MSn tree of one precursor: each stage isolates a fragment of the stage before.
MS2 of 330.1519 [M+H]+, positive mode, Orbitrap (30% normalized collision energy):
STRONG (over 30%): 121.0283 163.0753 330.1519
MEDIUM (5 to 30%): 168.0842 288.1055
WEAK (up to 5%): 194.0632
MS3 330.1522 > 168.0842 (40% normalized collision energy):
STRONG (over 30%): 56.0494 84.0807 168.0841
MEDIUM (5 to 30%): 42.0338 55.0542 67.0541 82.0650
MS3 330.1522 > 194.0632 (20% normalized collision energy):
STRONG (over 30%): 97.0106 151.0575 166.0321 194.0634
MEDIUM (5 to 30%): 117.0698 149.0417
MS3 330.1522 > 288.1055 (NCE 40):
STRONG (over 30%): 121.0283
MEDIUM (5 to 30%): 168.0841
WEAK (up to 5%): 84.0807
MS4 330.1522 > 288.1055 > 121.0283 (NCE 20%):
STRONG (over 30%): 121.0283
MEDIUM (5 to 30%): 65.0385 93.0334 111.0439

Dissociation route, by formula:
C19H24NO2S+ -(C10H10O2)-> C9H14NS+
C19H24NO2S+ -(C9H12O)-> C10H12NOS+
C19H24NO2S+ -(C3H6)-> C16H18NO2S+ -(C9H13NS)-> C7H5O2+
FORMULA	C19H23NO2S
SMILES	CC(C)Oc1ccc(C(=O)N2CCC(c3ccsc3)CC2)cc1
